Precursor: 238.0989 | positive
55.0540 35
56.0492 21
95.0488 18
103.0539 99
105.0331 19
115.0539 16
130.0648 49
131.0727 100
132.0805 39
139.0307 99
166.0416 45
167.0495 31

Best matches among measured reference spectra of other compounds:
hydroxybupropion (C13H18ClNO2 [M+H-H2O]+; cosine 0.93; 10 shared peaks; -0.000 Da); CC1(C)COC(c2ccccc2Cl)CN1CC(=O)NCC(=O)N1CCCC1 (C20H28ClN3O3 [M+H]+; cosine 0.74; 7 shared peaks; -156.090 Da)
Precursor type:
[M+H-H2O]+
Which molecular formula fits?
C13H18ClNO2
Annotate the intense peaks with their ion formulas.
166.0416 C9H9ClN+, 139.0307 C8H8Cl+, 131.0727 C9H9N+, 130.0648 C9H8N+, 103.0539 C8H7+
Based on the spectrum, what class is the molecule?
Oxazinanes
Canonical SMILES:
CC1NC(C)(C)COC1(O)c1cccc(Cl)c1
What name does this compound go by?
Radafaxine
Instrument:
Orbitrap ID-X
Collision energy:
NCE 60
